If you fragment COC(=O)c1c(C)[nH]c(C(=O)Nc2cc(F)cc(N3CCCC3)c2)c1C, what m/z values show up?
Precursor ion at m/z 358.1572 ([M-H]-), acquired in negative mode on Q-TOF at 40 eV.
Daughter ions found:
big peaks [over 30%]	152.0720 / 179.0990
mid-size peaks [5 to 30%]	92.0510 / 93.0589 / 137.0481 / 358.1597
small peaks [up to 5%]	120.0449 / 122.0617 / 151.0678 / 177.0666
